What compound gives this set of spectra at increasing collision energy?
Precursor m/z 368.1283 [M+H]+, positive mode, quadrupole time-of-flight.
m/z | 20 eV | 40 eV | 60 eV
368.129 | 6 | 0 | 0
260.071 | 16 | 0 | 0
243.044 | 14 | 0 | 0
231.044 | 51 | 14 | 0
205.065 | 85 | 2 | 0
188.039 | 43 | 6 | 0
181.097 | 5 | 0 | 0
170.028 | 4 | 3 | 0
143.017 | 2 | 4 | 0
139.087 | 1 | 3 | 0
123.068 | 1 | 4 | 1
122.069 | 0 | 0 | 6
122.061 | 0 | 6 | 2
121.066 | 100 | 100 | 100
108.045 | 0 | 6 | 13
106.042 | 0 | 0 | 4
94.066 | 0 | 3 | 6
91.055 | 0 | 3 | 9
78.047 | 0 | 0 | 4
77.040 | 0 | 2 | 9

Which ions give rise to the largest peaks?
260.071 C9H14N3O4S+, 243.044 C9H11N2O4S+, 188.039 C7H10NO3S+, 121.066 C8H9O+, 108.045 C6H6NO+
Formula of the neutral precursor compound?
C16H21N3O5S
Annotation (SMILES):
O(C)c1ccc(CNC(=O)N2CC3(C2)C(C(N)=O)CCS3(=O)=O)cc1
